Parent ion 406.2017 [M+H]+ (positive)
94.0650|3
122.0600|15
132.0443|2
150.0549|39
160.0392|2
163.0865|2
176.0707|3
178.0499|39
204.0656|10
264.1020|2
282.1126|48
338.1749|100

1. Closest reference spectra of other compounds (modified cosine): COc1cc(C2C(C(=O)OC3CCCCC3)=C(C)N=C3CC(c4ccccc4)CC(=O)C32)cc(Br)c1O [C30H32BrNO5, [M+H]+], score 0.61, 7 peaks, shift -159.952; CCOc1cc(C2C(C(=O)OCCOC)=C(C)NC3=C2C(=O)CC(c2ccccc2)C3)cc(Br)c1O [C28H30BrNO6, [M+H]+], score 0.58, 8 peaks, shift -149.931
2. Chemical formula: C25H27NO4
3. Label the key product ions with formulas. 338.1749 C21H24NO3+; 282.1126 C17H16NO3+; 204.0656 C11H10NO3+; 178.0499 C9H8NO3+; 150.0549 C8H8NO2+; 122.0600 C7H8NO+; 94.0650 C6H8N+
4. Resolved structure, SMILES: CCCCOC(=O)C1=C(C)NC2=C(C(=O)CC(c3ccccc3)C2)C1c1ccco1
5. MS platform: Orbitrap ID-X, MSn scans merged into one pseudo-MS2
6. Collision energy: merged NCE 20/30/40/60
